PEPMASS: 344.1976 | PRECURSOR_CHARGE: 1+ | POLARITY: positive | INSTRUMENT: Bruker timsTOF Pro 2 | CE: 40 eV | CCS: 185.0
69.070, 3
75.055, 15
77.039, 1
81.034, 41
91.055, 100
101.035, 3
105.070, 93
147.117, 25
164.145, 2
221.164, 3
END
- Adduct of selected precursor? [M+H]+
- what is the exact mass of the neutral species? 343.1896
- Looking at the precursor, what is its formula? C19H26N3O3+
- Determine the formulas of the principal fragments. 147.117 C11H15+; 105.070 C8H9+; 81.034 C5H5O+
- State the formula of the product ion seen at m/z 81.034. C5H5O+
- Proposed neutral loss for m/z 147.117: C8H11N3O3
- Which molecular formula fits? C19H25N3O3
- In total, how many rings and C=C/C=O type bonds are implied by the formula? 9
- Functional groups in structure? amide; urea; benzene ring; furan
- Resolved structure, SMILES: CC(NC(=O)CNC(=O)NCc1ccco1)C(C)(C)c1ccccc1
